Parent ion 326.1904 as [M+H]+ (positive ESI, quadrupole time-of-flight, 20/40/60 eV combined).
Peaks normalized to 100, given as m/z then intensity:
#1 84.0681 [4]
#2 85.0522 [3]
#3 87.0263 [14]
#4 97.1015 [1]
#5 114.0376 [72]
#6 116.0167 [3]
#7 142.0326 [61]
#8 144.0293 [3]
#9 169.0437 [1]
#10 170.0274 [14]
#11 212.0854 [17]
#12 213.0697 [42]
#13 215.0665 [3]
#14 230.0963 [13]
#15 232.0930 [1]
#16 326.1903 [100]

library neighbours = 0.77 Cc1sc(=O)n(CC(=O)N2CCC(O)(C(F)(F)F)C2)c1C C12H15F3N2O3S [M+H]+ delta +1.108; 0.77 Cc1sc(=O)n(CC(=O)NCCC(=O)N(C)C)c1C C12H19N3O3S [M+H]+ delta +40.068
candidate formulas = C16H27N3O2S (+2.2 ppm), C18H25F2NO2 (-6.8 ppm), C16H24FN3O3 (+9.1 ppm), C14H26F3N3S (+9.7 ppm); 26 CHNOPSFCl formulas within 10 ppm
formula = C16H27N3O2S
fragments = 213.0697 C9H13N2O2S+; 142.0326 C6H8NOS+; 114.0376 C5H8NS+
smiles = Cc1sc(=O)n(CC(=O)NCCNC2CCCCCC2)c1C
